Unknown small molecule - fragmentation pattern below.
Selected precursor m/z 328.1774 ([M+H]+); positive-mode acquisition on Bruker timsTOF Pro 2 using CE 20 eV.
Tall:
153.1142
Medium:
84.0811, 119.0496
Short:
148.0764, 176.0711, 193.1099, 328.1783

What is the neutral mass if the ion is [M+H]+? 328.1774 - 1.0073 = 327.1701 Da.
How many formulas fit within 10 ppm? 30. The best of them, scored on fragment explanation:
C14H22FN5O3 -1.7 ppm, 100%
C17H21N5O2 +1.8 ppm, 100%
C15H26N3O3P -3.2 ppm, 100%
C12H22ClN9 +4.4 ppm, 100%
C14H25N5O2S -8.5 ppm, 100%
The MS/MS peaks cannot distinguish C17H21N5O2 from C12H22ClN9. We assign C17H21N5O2 (+1.8 ppm error, RDBE 10).
Major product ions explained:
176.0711 C10H10NO2+, loss of C7H12N4
153.1142 C7H13N4+, loss of C10H9NO2
119.0496 C8H7O+, loss of C9H15N5O
84.0811 C5H10N+, loss of C12H12N4O2; tetrahydropyridinium (piperidine type)
Annotated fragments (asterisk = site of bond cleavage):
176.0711 *C(=O)CNC(=O)c1ccccc1C
153.1142 *N1CCCCC1c1nc[nH]n1
119.0496 *C(=O)c1ccccc1C
84.0811 *C1CCCCN1*
These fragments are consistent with 2-methyl-N-{2-oxo-2-[2-(1H-1,2,4-triazol-3-yl)piperidin-1-yl]ethyl}benzamide, C17H21N5O2 (Cc1ccccc1C(=O)NCC(=O)N1CCCCC1c1nc[nH]n1).
